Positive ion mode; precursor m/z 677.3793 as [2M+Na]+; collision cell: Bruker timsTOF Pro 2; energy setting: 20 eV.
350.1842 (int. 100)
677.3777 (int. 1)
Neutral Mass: 327.1947
Formula: C19H25N3O2
Precursor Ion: C38H50N6NaO4+
Fragments: 350.1842 C19H25N3NaO2+
